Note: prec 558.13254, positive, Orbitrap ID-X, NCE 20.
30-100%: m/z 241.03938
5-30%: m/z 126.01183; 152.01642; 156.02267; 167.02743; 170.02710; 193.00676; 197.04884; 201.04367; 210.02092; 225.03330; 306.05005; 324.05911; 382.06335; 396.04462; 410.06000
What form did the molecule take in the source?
[M+H]+
Formulas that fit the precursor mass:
C21H27N5O9S2 (+0.4 ppm), C18H26ClF2N7O7S (-3.3 ppm), C22H30Cl2FNO10 (+3.9 ppm); 322 CHNOPSFCl formulas within 5 ppm
Anyone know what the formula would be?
C21H27N5O9S2
Annotate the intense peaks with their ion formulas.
410.06000 C15H16N5O5S2+, 210.02092 C9H8NO3S+, 170.02710 C7H8NO2S+, 167.02743 C7H7N2OS+, 126.01183 C4H4N3S+
